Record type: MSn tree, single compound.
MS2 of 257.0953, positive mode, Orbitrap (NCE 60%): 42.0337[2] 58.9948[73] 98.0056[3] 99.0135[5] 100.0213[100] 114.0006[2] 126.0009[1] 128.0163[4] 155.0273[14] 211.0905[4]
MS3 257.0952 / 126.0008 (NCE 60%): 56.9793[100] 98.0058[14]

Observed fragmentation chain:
C11H17N2O3S+, minus C6H13NO2 gives C5H4NOS+
- How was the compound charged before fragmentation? [M+H]+
- Provide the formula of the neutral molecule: C11H16N2O3S
- Enter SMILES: Cc1ncc(C(=O)NC(CC(C)C)C(=O)O)s1
